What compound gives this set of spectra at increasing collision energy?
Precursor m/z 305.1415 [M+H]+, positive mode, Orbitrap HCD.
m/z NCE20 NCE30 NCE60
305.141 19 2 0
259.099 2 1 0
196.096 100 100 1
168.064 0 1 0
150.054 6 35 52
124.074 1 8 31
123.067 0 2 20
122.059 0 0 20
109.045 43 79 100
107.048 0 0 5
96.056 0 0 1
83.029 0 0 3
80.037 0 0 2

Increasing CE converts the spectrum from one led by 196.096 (C8H12N4O2+) to one led by 109.045 (C7H6F+).
Q: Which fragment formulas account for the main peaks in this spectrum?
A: 196.096 C8H12N4O2+, 150.054 C6H6N4O+, 124.074 C5H8N4+, 123.067 C5H7N4+, 122.059 C5H6N4+, 109.045 C7H6F+
Q: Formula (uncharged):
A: C15H17FN4O2
Q: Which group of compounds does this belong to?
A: Benzenoids > Benzene and substituted derivatives > Benzylamines
Q: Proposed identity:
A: Flupirtine
Q: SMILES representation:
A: CCOC(=O)Nc1ccc(NCc2ccc(F)cc2)nc1N
